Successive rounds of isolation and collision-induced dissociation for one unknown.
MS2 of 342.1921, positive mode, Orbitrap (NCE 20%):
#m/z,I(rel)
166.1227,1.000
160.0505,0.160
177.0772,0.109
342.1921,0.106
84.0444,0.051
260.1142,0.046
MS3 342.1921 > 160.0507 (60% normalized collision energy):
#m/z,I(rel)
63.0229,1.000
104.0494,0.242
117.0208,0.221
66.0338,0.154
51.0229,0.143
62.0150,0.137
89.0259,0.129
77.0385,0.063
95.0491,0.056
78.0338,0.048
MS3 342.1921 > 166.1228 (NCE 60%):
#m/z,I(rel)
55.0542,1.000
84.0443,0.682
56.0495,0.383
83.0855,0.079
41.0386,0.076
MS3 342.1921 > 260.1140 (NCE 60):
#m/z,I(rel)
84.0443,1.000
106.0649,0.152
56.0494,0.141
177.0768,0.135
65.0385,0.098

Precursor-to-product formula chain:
C18H24N5O2+ -(C10H18N2O)-> C8H6N3O+
C18H24N5O2+ -(C8H8N4O)-> C10H16NO+
C18H24N5O2+ -(C6H10)-> C12H14N5O2+
Adduct	[M+H]+
Formula	C18H23N5O2
Smiles	n1nc2cc(C(=O)NC3CC(=O)N(C4CCCCC4)C3)ccc2n1C
